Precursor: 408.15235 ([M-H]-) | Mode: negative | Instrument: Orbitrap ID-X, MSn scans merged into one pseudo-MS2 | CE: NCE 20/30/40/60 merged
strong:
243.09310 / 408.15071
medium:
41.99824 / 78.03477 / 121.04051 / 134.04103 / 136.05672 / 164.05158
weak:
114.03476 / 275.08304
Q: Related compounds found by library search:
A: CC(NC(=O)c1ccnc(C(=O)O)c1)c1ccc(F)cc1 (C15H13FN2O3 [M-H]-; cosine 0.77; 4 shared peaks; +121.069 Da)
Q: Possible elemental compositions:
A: C20H25ClF5N (+0.1 ppm), C28H24ClN (-0.2 ppm), C23H21F2N3O2 (-1.4 ppm), C12H23F4N5O6 (+2.9 ppm); 71 CHNOPSFCl formulas within 5 ppm
Q: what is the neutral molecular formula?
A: C23H21F2N3O2
Q: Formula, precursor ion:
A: C23H20F2N3O2-
Q: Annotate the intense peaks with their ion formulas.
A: 136.05672 C8H7FN-, 121.04051 C6H5N2O-, 78.03477 C5H4N-
Q: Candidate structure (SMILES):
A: Cc1cc(CNC(=O)c2cncc(C(=O)NCc3ccc(F)c(C)c3)c2)ccc1F
